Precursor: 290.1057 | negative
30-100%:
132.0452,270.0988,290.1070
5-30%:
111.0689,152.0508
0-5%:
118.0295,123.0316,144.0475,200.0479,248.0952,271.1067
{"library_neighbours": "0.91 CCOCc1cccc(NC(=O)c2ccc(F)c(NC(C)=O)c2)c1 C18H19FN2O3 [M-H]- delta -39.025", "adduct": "[M-H]-", "formula": "C13H14FN5O2", "fragments": "271.1067 C13H13N5O2-; 270.0988 C13H12N5O2-; 248.0952 C11H11FN5O-; 132.0452 C8H6NO-", "rdbe": "9", "smiles": "Cn1nc(C)nc1NC(=O)c1ccc(F)c(NC(C)=O)c1", "instrument": "Bruker timsTOF Pro 2", "collision_energy": "20/40/60 eV combined", "ccs": "179.3"}
